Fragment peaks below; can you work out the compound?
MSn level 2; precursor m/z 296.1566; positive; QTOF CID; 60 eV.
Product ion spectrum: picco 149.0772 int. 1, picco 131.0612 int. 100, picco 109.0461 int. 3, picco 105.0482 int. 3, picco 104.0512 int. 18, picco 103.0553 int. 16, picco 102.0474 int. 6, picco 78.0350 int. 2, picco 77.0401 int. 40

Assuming [M+H]+, what neutral mass results? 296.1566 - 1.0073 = 295.1493 Da.
formula_candidates=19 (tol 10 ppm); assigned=C18H18FN3; error=+2.9 ppm; rdbe=11
Fragment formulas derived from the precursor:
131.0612 C8H7N2+, loss of C10H12FN
103.0553 C8H7+, loss of C10H12FN3
77.0401 C6H5+, loss of C12H14FN3; phenyl
Pretty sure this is Fc1ccccc1C1CCN(Cc2ccc3cn[nH]c3c2)C1 - formula checks out as C18H18FN3.
Any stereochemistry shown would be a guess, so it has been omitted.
